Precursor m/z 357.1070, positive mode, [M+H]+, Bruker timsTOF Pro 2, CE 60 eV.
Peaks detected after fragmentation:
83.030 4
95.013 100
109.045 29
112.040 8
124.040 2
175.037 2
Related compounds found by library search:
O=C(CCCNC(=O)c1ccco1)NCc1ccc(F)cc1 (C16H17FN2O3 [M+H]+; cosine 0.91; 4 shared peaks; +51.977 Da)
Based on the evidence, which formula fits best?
C16H15F3N2O4
What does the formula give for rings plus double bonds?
9
Structure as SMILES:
O=C(CCNC(=O)c1ccco1)NCc1ccccc1OC(F)(F)F
Identify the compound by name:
3-[(furan-2-yl)formamido]-N-{[2-(trifluoromethoxy)phenyl]methyl}propanamide
